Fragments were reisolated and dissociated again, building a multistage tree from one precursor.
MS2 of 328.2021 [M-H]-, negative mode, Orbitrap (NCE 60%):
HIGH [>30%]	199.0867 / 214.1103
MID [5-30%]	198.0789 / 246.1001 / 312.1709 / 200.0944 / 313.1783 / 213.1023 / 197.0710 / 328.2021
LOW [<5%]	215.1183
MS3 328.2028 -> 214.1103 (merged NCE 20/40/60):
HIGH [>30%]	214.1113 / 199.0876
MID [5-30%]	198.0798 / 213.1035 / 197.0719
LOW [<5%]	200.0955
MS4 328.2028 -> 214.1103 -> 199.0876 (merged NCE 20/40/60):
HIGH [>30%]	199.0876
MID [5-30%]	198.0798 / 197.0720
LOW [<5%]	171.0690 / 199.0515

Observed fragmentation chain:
C19H26N3O2- -(C6H12NO)-> C13H14N2O- -(CH3)-> C12H11N2O-
Q: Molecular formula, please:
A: C19H27N3O2
Q: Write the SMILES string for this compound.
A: Cc1[nH]c2ccc(N(C)C)cc2c(=O)c1CN1CC(C)OC(C)C1
